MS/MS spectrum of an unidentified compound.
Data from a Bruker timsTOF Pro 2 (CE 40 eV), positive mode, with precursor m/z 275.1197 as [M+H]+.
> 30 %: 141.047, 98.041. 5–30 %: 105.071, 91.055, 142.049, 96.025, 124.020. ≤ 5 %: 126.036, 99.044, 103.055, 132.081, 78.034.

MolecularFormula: C15H15FN2O2
Identified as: 5-fluoro-N-(3-hydroxy-1-phenylpropyl)pyridine-3-carboxamide
Output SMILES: O=C(NC(CCO)c1ccccc1)c1cncc(F)c1
